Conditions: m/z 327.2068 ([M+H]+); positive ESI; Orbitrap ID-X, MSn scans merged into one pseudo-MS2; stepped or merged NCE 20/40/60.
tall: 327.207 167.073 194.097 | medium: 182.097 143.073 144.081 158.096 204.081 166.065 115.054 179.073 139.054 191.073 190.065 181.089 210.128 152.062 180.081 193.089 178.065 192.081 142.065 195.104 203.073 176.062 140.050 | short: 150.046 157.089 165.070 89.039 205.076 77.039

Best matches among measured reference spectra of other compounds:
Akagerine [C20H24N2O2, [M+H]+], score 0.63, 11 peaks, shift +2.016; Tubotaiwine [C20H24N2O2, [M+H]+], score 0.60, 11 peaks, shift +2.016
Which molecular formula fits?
C20H26N2O2
Product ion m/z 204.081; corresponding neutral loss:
C5H17NO2
Which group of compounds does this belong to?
Alkaloids and derivatives > Ajmaline-sarpagine alkaloids
Classification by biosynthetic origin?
Alkaloids > Tryptophan alkaloids
Which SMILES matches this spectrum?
CCC1C2CC3C4N(C)c5ccccc5C45CC(C2C5O)N3C1O
Compound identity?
Aritmina
Source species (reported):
Rauvolfia serpentina, Rauvolfia volkensii, Rauvolfia verticillata and 24 more
